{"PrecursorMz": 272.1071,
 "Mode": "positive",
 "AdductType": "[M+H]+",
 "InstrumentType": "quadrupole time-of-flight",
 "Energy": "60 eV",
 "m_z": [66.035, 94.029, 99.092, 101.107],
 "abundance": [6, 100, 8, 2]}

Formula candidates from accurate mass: C11H14F5NO (+1.0 ppm), C9H11F2N7O (+1.9 ppm), C6H12F3N7O2 (-2.3 ppm), C11H17N3O3S (+2.8 ppm), C8H16ClF2N5O (-4.9 ppm); 27 CHNOPSFCl formulas within 10 ppm
Neutral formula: C11H17N3O3S
Which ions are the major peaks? 99.092 C5H11N2+; 94.029 C5H4NO+; 66.035 C4H4N+
Structure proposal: CS(=O)(=O)N1CCCN(C(=O)c2cc[nH]c2)CC1
